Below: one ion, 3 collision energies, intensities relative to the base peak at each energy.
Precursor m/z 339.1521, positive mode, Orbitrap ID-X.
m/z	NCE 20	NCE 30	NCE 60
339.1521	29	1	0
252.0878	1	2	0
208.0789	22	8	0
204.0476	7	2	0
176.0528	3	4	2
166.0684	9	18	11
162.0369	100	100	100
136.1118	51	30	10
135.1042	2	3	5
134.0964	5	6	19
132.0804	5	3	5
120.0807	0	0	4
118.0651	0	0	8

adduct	[M+H]+
formula	C20H22N2OS
smiles	Cc1cc(C)cc(C)c1NC(=O)CSc1cn(C)c2ccccc12
